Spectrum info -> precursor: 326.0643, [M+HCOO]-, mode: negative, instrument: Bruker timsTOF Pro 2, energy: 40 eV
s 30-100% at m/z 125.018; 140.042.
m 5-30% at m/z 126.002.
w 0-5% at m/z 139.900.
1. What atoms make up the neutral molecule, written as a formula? C12H15N3OS2
2. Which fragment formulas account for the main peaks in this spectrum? 140.042 C6H8N2S-, 126.002 C5H4NOS-, 125.018 C5H5N2S-
3. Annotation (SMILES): CC(C)c1cnc(NCc2cc(C(N)=O)cs2)s1
4. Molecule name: 5-({[5-(propan-2-yl)-1,3-thiazol-2-yl]amino}methyl)thiophene-3-carboxamide
